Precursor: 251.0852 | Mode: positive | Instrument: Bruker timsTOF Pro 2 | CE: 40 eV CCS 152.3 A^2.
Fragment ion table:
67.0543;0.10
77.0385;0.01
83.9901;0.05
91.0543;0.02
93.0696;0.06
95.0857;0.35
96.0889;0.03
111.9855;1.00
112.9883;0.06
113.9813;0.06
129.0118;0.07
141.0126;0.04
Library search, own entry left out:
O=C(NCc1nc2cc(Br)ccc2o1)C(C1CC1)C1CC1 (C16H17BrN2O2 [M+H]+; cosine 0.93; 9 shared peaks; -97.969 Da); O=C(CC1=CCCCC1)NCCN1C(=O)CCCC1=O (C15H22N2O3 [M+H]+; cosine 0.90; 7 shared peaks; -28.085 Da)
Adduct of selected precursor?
[M+H-CH3OH]+
Monoisotopic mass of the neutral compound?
282.1038
Elemental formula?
C13H18N2O3S
Assigned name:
methyl 1-{[(1,3-thiazol-4-yl)formamido]methyl}cyclohexane-1-carboxylate
2D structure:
COC(=O)C1(CNC(=O)c2cscn2)CCCCC1
